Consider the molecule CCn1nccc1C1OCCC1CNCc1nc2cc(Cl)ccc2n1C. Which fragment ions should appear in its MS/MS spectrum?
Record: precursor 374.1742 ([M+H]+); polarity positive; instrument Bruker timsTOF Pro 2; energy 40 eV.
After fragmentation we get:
STRONG, above 30% of base peak	179.038
MEDIUM, 5-30%	208.064 167.119 167.038 165.103
WEAK, below 5%	109.076
